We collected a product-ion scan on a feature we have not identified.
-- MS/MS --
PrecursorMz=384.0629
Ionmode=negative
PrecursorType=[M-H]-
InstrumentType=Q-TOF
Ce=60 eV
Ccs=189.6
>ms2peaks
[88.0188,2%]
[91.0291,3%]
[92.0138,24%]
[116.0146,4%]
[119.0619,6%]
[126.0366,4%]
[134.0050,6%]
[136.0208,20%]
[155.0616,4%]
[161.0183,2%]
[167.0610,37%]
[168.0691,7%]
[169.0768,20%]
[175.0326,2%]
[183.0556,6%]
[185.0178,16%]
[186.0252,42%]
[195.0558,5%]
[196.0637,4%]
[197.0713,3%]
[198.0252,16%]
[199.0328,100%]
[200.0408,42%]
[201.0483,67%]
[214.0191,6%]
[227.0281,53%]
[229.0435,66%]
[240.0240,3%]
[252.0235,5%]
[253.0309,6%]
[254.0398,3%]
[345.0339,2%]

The [M-H]- assignment implies a neutral mass of 384.0629 + 1.0073 = 385.0702 Da.
Accurate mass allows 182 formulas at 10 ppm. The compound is C19H13F2N3O2S (+1.4 ppm, 14 rings plus double bonds).
Going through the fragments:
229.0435 C12H9N2OS-, loss of C7H3F2NO
227.0281 C12H7N2OS-, loss of C7H5F2NO
198.0252 C11H6N2S-, loss of C8H6F2NO2
186.0252 C10H6N2S-, loss of C9H6F2NO2
136.0208 C7H3FNO-, loss of C12H9FN2OS
Final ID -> Cc1nc(-c2ccco2)nc2sc(C(=O)Nc3ccc(F)cc3F)c(C)c12 | C19H13F2N3O2S
